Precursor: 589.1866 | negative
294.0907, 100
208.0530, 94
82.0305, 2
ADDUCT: [2M-H]-
FORMULA: C15H18ClNO3
FRAGMENTS: 294.0907 C15H17ClNO3-, 208.0530 C11H11ClNO-
GROUPS: carboxylic acid; amide; benzene ring; aryl chloride
SMILES: Cc1ccc(C(=O)N(CC(C)C(=O)O)C2CC2)cc1Cl
NAME: 3-[1-(3-chloro-4-methylphenyl)-N-cyclopropylformamido]-2-methylpropanoic acid
INSTRUMENT: Bruker timsTOF Pro 2
COLLISION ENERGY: stepped 20/40/60 eV
CCS: 234.1
